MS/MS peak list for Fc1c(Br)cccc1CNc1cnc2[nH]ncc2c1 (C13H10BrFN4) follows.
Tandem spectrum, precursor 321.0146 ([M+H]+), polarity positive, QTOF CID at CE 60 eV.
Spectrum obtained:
over 30%: [80.0371 107.0487 108.0376 [C7H5F+] 134.0597 [C6H6N4+]]
5 to 30%: [107.0300 [C7H4F+] 133.0515 [C6H5N4+] 186.9558 [C7H5BrF+]]
up to 5%: [78.0339 79.0289 106.0415 120.0561 [C6H6N3+]]
CCS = 165.2
